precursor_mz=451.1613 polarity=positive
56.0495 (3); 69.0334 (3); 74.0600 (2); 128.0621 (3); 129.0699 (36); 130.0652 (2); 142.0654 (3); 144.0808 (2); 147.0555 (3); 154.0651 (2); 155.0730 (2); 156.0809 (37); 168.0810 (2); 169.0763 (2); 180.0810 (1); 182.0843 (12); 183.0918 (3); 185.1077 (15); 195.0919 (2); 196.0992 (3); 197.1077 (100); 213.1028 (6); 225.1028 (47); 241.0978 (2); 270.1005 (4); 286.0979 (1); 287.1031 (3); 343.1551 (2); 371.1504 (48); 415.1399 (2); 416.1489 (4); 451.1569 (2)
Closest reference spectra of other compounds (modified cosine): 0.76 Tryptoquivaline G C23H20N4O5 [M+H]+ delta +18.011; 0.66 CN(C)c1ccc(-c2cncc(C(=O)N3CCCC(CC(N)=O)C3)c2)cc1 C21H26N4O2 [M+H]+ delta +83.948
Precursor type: [M+H]+
Candidate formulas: C23H22N4O6 (+0.2 ppm), C16H32Cl2N2O8 (+1.0 ppm), C21H27ClF4N2S (+4.6 ppm); 130 CHNOPSFCl formulas within 5 ppm
Which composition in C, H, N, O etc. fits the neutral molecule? C23H22N4O6
Compound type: Diazanaphthalenes / Benzodiazines
Please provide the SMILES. O=C1N2c3ccccc3C(O)(CC(C(=O)O)n3cnc4ccccc4c3=O)C2N(O)C1(C)C
Instrument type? Orbitrap ID-X
Energy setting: merged NCE 15/20/60
